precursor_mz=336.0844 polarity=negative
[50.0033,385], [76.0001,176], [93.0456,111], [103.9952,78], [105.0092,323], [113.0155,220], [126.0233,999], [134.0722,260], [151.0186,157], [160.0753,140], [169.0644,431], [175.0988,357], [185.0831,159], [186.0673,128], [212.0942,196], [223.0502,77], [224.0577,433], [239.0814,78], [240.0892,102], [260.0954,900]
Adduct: [M+Cl]-
Neutral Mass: 301.1150
Formula: C12H14F3N5O
Precursor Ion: C12H14ClF3N5O-
Fragments: 260.0954 C12H11FN5O-; 175.0988 C9H11N4-; 50.0033 C3N-
Smiles: c1(-c2c(C)nn(C)c2C)cc(C(=O)NCC(F)(F)F)[nH]n1
Instrument: Orbitrap ID-X
Collision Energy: 60% (normalized)
